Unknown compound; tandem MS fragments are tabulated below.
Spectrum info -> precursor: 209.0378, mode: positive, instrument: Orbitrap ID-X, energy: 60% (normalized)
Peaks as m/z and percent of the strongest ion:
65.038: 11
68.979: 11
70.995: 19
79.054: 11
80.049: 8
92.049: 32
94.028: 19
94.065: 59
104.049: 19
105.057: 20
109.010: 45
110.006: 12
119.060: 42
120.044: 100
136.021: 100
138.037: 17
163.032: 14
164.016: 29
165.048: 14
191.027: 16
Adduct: [M+H]+
Formula: C9H8N2O2S
Name: 4-(4-methyl-1,3-thiazol-5-yl)-1H-pyrrole-3-carboxylic acid
Smiles: Cc1ncsc1-c1c[nH]cc1C(=O)O
